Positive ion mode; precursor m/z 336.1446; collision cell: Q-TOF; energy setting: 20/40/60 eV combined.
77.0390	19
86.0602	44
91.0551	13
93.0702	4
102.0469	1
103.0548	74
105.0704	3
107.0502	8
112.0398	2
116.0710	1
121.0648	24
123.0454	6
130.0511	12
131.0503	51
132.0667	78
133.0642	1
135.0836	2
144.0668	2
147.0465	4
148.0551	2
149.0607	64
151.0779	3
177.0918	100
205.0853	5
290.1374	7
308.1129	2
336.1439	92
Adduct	[M+H]+
Formula	C17H21NO6
Rdbe	8
Smiles	CCOc1cccc2c1OCC(C(=O)N1CCOC(C(=O)O)C1)C2
